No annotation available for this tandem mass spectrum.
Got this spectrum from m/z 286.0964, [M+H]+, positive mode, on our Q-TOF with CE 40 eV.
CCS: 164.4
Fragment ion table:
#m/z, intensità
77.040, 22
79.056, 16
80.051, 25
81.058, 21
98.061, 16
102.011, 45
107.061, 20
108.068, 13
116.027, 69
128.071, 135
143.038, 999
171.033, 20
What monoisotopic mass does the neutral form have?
285.0880
Assign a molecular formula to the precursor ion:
C12H17ClN3O3+
Neutral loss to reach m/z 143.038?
C6H9NO3
Identify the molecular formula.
C12H16ClN3O3
Degrees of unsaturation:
6
SMILES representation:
Cc1nn(CC(=O)N2CCC(C(=O)O)C2)c(C)c1Cl
What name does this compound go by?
1-[2-(4-chloro-3,5-dimethyl-1H-pyrazol-1-yl)acetyl]pyrrolidine-3-carboxylic acid
